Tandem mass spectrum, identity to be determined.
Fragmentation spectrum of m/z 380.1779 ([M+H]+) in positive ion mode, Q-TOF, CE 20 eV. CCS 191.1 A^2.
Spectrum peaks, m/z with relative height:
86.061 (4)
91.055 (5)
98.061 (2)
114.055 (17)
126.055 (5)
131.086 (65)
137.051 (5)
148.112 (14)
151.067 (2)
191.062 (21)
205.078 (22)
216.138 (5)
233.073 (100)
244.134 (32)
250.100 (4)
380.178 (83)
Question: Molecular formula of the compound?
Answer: C22H22FN3O2
Question: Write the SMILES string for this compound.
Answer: O=C(CCCc1nc(-c2ccc(F)cc2)no1)N1CCC1Cc1ccccc1
